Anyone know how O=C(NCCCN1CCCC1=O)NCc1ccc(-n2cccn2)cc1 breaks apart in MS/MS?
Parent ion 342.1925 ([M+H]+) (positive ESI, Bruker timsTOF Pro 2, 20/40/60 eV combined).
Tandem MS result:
157.077 100 C10H9N2+
174.103 36 C10H12N3+
126.092 33 C7H12NO+
169.098 24 C8H13N2O2+
98.061 20 C5H8NO+
130.066 10
143.119 8 C7H15N2O+
128.063 7
145.077 5 C9H9N2+
103.055 4
127.055 3
